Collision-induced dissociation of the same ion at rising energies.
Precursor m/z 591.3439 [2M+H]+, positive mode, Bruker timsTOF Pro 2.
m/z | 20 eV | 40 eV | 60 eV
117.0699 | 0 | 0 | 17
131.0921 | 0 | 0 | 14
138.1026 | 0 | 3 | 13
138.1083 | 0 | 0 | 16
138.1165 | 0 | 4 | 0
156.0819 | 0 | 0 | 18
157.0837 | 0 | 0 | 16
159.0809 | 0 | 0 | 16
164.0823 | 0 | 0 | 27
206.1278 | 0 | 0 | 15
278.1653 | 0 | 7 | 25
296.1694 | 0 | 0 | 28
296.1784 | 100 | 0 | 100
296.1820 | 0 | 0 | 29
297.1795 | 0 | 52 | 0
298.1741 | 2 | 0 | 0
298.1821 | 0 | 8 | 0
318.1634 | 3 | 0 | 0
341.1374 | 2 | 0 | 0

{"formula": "C18H21N3O", "smiles": "Cc1c(C2CC2)n[nH]c1NC(=O)C1(Cc2ccccc2)CC1"}
